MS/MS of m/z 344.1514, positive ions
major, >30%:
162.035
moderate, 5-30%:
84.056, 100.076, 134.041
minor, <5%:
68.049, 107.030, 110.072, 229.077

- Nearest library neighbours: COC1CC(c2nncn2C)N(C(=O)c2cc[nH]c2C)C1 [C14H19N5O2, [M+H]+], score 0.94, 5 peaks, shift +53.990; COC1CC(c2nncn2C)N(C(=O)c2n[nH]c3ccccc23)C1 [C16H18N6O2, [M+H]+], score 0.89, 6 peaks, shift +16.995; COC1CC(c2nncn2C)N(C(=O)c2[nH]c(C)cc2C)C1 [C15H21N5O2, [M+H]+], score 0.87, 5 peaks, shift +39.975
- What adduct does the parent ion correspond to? [M+H]+
- Formula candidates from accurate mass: C17H26FNOS2 (+0.4 ppm), C17H18FN5O2 (-1.0 ppm), C13H27Cl2N3O3 (+3.4 ppm), C12H21F4N5S (-3.7 ppm); 47 CHNOPSFCl formulas within 10 ppm
- What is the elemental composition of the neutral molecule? C17H18FN5O2
- Key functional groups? amide, methoxy, benzene ring, indole, pyrrolidine, aryl fluoride
- Elucidated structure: COC1CC(c2nncn2C)N(C(=O)c2cc3c(F)cccc3[nH]2)C1
- MS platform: Bruker timsTOF Pro 2
- Collision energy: 40 eV
- Collision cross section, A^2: 184.8
